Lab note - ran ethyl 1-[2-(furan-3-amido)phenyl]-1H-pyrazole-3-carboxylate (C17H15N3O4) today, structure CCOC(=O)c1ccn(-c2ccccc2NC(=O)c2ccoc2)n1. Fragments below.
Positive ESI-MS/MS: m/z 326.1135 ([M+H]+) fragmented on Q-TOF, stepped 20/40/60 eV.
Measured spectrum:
95.013 | 100% (C5H3O2+)
168.057 | 4% (C10H6N3+)
181.076 | 3%
186.066 | 3% (C10H8N3O+)
206.072 | 4% (C13H8N3+)
207.080 | 10%
208.086 | 9% (C13H10N3+)
236.082 | 23% (C14H10N3O+)
262.061 | 7% (C15H8N3O2+)
280.072 | 15% (C15H10N3O3+)
308.103 | 5% (C17H14N3O3+)
326.114 | 6% (C17H16N3O4+)
CCS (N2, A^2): 172.1
